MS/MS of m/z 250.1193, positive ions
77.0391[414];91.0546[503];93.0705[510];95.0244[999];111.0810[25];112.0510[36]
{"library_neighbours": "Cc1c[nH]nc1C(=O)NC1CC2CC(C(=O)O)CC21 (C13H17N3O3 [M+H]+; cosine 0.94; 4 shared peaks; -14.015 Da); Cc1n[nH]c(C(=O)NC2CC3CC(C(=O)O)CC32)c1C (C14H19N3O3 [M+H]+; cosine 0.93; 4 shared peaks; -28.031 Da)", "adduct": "[M+H]+", "neutral_mass": "249.1113", "formula": "C12H15N3O3", "fragments": "112.0510 C4H6N3O+; 95.0244 C4H3N2O+; 93.0705 C7H9+; 91.0546 C7H7+; 77.0391 C6H5+", "rdbe": "7", "smiles": "O=C(NC1CC2CC(C(=O)O)CC21)c1ccn[nH]1", "name": "rac-(1R,5R,6S)-6-(1H-pyrazole-5-amido)bicyclo[3.2.0]heptane-3-carboxylic acid", "instrument": "Bruker timsTOF Pro 2", "collision_energy": "40 eV", "ccs": "159.6"}
